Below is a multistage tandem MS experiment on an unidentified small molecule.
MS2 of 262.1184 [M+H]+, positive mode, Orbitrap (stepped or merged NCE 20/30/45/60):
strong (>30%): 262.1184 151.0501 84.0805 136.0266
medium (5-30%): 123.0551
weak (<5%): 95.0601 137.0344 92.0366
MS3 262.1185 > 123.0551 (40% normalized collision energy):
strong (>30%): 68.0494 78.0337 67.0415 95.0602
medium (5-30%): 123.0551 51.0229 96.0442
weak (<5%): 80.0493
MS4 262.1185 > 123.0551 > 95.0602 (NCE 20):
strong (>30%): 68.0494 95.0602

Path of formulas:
C13H16N3O3+ -(C7H9NO2)-> C6H7N2O+ -(CO)-> C5H7N2+
{"formula": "C13H15N3O3", "smiles": "COc1ncccc1N1C(=O)N2CCCC2(C)C1=O"}
